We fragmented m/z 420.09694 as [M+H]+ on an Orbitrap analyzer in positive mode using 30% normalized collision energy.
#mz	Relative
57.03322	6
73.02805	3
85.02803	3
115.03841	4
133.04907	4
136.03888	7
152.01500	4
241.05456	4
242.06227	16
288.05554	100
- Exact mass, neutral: 419.0900
- Candidate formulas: C17H17N5O6S (-0.7 ppm), C10H20F3NO13 (+2.4 ppm), C13H20ClF2N3O8 (-2.5 ppm), C18H18FN5O2S2 (+2.5 ppm), C19H19Cl2N5O2 (-4.6 ppm); 114 CHNOPSFCl formulas within 5 ppm
- Top-ranked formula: C17H17N5O6S
- Assigned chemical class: Nucleosides, nucleotides, and analogues / Purine nucleosides
- Predicted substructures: alcohol, nitro, thioether, benzene ring, imidazole, pyrimidine
- Which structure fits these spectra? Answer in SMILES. O=[N+]([O-])c1ccc(CSc2ncnc3c2ncn3C2OC(CO)C(O)C2O)cc1
